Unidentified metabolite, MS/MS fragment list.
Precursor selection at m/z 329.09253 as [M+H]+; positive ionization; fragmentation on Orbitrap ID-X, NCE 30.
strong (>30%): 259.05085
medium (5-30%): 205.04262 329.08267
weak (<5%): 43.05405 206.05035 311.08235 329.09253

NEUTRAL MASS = 328.0857
FRAGMENTS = 259.05085 C11H10F3N2S+
FORMULA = C15H15F3N2OS
RDBE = 8
GROUPS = amide, benzene ring, thiazole, trifluoromethyl
SMILES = CC(C)C(=O)Nc1ncc(Cc2cccc(C(F)(F)F)c2)s1
